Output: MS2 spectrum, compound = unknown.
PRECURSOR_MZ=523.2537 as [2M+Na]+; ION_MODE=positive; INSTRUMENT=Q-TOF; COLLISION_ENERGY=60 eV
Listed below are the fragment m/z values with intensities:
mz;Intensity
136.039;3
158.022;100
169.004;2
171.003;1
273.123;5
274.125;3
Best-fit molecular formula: C13H18N2O3. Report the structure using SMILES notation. COCCN(C(=O)c1ccc(C)[nH]c1=O)C1CC1.
